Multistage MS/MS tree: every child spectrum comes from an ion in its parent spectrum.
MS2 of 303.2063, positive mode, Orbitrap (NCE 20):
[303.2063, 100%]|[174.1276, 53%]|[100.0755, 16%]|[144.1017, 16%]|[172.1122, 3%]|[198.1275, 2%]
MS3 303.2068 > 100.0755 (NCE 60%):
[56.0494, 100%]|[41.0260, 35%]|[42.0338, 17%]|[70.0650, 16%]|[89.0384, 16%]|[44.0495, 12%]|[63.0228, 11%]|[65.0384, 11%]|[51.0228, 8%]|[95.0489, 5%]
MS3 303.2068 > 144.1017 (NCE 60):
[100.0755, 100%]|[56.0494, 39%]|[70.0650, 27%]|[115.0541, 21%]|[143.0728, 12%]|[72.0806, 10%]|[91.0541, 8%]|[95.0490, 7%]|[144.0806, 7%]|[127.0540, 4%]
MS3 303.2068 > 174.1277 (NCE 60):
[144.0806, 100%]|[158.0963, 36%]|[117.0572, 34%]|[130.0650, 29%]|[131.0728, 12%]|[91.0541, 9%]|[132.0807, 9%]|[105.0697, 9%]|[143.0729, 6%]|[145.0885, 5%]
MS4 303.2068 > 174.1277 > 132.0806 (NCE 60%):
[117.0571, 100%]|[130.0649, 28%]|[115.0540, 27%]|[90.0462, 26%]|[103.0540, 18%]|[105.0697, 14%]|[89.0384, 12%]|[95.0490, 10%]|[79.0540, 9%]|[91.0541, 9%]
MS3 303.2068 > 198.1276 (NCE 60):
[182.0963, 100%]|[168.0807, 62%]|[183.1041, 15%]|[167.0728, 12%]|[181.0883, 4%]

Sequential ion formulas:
C18H27N2O2+ -(C13H17NO)-> C5H10NO+
C18H27N2O2+ -(C11H13N)-> C7H14NO2+
C18H27N2O2+ -(C6H11NO2)-> C12H16N+ -(C3H6)-> C9H10N+
C18H27N2O2+ -(C4H11NO2)-> C14H16N+
Selected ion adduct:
[M+H]+
Best-fit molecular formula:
C18H26N2O2
Annotated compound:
1-(4-morpholinyl)-3-(2,3,5-trimethyl-1H-indol-1-yl)-2-propanol
Compound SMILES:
C(C(O)CN1CCOCC1)n1c(C)c(C)c2cc(C)ccc21
